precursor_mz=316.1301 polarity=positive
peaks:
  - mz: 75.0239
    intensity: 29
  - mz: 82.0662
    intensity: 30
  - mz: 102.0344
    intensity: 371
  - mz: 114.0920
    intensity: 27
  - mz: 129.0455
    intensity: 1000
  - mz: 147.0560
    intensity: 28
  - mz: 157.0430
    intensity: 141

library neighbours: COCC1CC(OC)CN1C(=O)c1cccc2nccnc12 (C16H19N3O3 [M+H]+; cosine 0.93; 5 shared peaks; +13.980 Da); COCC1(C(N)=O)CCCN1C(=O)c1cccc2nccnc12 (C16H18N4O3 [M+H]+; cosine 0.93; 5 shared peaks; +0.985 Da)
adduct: [M+H]+
neutral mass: 315.1219
candidate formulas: C16H17N3O4 (+2.9 ppm), C10H18N7O3P (+6.2 ppm), C17H18FN3S (+7.2 ppm); 44 CHNOPSFCl formulas within 10 ppm
formula: C16H17N3O4
groups: carboxylic acid, amide, methoxy, benzene ring, pyrrolidine
smiles: COCC1(C(=O)O)CCCN1C(=O)c1cccc2nccnc12
instrument: Bruker timsTOF Pro 2
collision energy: 60 eV
ccs: 167.2
